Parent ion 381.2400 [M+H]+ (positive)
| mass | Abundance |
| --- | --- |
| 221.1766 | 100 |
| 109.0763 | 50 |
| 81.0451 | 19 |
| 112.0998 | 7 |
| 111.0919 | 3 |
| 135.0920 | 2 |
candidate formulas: C21H28N6O (+0.7 ppm), C20H32F4O2 (-2.9 ppm), C20H38ClFOS (+3.0 ppm), C18H34F2N2O2S (+4.8 ppm), C15H33ClN6O3 (+6.5 ppm); 39 CHNOPSFCl formulas within 10 ppm
formula: C21H28N6O
smiles: CCn1nccc1CN1CCN(C(C)c2nc(-c3ccc(C)cc3)no2)CC1
name: 1-[(1-ethyl-1H-pyrazol-5-yl)methyl]-4-{1-[3-(4-methylphenyl)-1,2,4-oxadiazol-5-yl]ethyl}piperazine
instrument: Bruker timsTOF Pro 2
collision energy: stepped 20/40/60 eV
ccs: 195.8
